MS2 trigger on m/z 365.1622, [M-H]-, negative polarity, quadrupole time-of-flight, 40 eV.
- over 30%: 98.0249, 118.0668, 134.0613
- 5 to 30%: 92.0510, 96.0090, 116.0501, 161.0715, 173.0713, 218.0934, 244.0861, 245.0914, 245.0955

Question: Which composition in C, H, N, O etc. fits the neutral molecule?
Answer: C20H22N4O3
Question: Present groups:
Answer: amide; lactam; benzene ring; pyridine
Question: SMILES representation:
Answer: CC(=O)Nc1ccc(CNC(=O)C2CC(=O)N(C)C2c2cccnc2)cc1
Question: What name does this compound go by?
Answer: rac-(2R,3R)-N-[(4-acetamidophenyl)methyl]-1-methyl-5-oxo-2-(pyridin-3-yl)pyrrolidine-3-carboxamide
